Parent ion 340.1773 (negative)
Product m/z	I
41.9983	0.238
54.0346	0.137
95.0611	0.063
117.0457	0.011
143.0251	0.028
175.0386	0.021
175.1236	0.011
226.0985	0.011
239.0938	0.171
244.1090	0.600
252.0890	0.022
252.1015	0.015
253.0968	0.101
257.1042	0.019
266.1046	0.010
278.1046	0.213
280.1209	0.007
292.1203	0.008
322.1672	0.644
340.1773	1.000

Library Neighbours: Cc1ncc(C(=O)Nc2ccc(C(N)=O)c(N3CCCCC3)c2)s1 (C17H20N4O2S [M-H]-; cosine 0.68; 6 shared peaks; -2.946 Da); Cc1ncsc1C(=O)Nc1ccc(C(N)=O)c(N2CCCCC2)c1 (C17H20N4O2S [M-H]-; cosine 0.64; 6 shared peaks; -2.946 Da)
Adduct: [M-H]-
Candidate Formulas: C18H23N5O2 (-1.8 ppm), C15H29F2NO3S (+2.8 ppm), C11H28FN7S2 (+4.1 ppm); 16 CHNOPSFCl formulas within 5 ppm
Formula: C18H23N5O2
Fragments: 322.1672 C18H20N5O-; 244.1090 C13H14N3O2-; 41.9983 CNO-
Smiles: Cc1cc(C(=O)Nc2ccc(C(N)=O)c(N3CCCCC3)c2)n(C)n1
Instrument: Orbitrap ID-X, MSn scans merged into one pseudo-MS2
Collision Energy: merged NCE 20/40/45/60
